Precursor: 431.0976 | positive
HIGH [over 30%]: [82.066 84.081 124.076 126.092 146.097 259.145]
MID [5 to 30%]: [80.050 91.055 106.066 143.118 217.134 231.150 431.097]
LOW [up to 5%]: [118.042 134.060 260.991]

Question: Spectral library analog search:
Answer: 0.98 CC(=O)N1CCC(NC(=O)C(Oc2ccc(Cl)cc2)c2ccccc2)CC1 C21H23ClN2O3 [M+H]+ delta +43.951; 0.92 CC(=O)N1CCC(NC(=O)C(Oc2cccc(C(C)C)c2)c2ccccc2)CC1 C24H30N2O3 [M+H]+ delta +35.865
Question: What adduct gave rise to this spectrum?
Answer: [M+H]+
Question: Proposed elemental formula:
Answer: C21H23BrN2O3
Question: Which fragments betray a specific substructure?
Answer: 91.055 = benzyl/tropylium, 84.081 = tetrahydropyridinium (piperidine type)
Question: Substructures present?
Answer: amide, benzene ring, piperidine, aryl bromide
Question: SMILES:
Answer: CC(=O)N1CCC(NC(=O)C(Oc2ccccc2Br)c2ccccc2)CC1
Question: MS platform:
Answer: Bruker timsTOF Pro 2
Question: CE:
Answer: stepped 20/40/60 eV
Question: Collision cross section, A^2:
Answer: 190.4
